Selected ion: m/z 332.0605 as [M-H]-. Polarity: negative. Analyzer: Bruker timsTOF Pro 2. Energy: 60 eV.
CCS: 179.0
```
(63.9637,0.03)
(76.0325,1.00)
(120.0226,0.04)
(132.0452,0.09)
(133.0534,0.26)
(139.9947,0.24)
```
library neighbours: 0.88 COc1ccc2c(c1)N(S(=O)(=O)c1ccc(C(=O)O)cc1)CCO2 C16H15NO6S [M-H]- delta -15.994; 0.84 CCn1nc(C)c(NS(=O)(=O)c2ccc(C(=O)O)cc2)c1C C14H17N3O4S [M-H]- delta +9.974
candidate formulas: C9H21ClN3O4PS (-0.3 ppm), C16H15NO5S (+2.1 ppm), C14H17F2NO2S2 (+2.7 ppm), C11H16ClN5O3S (+4.6 ppm), C13H13F2NO7 (+5.3 ppm); 80 CHNOPSFCl formulas within 10 ppm
formula: C16H15NO5S
fragments: 139.9947 C6H4O2S-, 133.0534 C8H7NO-, 132.0452 C8H6NO-, 120.0226 C7H4O2-, 76.0325 C6H4-
name: 4-[(5-methoxy-2,3-dihydro-1H-indol-1-yl)sulfonyl]benzoic acid
smiles: COc1ccc2c(c1)CCN2S(=O)(=O)c1ccc(C(=O)O)cc1
